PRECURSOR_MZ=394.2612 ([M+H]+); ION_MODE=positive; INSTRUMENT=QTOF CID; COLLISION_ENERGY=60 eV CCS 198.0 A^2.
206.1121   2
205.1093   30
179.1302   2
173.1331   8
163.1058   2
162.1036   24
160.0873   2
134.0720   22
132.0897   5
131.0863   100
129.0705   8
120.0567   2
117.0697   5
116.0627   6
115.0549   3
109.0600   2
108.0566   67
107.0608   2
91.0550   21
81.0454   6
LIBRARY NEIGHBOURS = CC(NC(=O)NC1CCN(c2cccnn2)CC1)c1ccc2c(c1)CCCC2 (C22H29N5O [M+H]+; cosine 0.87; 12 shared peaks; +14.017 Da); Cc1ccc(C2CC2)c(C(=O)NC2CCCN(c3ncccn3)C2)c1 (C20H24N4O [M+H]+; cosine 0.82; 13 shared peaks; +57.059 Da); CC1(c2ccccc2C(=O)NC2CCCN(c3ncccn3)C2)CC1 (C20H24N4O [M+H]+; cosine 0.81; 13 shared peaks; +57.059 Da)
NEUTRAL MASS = 393.2529
FORMULA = C23H31N5O
DIAGNOSTIC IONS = 91.0550 = benzyl/tropylium
SMILES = CC(C)c1ccc2c(c1)C(NC(=O)NC1CCN(c3cccnn3)CC1)CCC2
NAME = 3-[(1R)-7-(propan-2-yl)-1,2,3,4-tetrahydronaphthalen-1-yl]-1-[1-(pyridazin-3-yl)piperidin-4-yl]urea
